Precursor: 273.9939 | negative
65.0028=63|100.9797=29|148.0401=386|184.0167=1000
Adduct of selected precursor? [M-H]-. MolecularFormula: C10H10ClNO4S. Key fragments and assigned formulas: 184.0167 C8H7ClNO2-, 148.0401 C8H6NO2-, 65.0028 C4HO-. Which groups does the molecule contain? carboxylic acid; amide; thioether; furan; aryl chloride. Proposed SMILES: O=C(NC1(C(=O)O)CCSC1)c1ccc(Cl)o1. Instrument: Orbitrap ID-X. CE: 30% (normalized).
